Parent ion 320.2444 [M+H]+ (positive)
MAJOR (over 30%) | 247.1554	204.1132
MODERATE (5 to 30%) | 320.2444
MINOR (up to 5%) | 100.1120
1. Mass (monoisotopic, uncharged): 319.2372
2. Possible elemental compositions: C17H29N5O (-0.3 ppm), C17H37NS2 (+1.2 ppm), C14H30FN5O2 (-3.9 ppm), C16H33NO5 (+3.9 ppm)
3. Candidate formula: C17H29N5O
4. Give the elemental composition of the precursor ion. C17H30N5O+
5. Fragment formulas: 247.1554 C13H19N4O+, 204.1132 C11H14N3O+
6. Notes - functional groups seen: amide; tertiary amine; pyridine; piperazine
7. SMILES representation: N1(c2ccc(C(=O)NCCN(CC)CC)cn2)CCN(C)CC1
8. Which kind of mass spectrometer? Orbitrap ID-X
9. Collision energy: 30% (normalized)
